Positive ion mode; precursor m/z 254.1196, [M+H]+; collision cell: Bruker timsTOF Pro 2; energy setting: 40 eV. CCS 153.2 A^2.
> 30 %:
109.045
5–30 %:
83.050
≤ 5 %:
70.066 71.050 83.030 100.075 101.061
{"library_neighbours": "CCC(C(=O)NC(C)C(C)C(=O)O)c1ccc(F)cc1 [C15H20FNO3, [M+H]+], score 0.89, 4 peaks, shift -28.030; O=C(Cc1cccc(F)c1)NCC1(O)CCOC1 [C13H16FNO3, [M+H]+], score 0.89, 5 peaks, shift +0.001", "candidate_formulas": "C6H16FN7OS (+0.9 ppm), C8H20ClN5S (-1.9 ppm), C13H16FNO3 (+3.6 ppm); 15 CHNOPSFCl formulas within 10 ppm", "formula": "C13H16FNO3", "fragments": "109.045 C7H6F+, 83.050 C5H7O+", "diagnostic_ions": "109.045 = fluorobenzyl", "name": "2-(3-fluorophenyl)-N-[3-(hydroxymethyl)oxolan-3-yl]acetamide", "smiles": "C1CC(CO)(NC(=O)Cc2cccc(F)c2)CO1"}
